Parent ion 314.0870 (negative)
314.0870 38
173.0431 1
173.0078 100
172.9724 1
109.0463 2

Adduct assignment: [M-H]-. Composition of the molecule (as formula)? C14H18FNO4S. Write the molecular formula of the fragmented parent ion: C14H17FNO4S-. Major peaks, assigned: 173.0078 C7H6FO2S-. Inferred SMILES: Cc1cc(F)ccc1S(=O)(=O)N1CCC(C)CC1C(=O)O. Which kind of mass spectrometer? Orbitrap ID-X. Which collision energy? 20% (normalized).
